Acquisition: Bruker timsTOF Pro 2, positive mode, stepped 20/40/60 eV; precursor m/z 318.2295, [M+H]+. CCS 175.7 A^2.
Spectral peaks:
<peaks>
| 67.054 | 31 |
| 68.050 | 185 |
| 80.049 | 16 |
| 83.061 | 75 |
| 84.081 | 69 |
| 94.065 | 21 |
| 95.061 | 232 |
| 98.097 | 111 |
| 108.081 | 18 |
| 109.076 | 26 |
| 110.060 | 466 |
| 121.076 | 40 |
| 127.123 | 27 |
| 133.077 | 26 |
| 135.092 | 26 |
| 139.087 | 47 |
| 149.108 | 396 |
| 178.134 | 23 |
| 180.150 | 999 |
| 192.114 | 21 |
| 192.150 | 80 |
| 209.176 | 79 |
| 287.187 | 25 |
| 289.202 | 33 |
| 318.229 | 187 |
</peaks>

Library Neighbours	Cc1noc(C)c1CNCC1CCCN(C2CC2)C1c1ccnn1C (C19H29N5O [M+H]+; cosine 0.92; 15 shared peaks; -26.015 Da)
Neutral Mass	317.2216
Formula	C17H27N5O
Precursor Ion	C17H28N5O+
Smiles	Cc1noc(C)c1CNCC1CCCN(C)C1c1ccnn1C
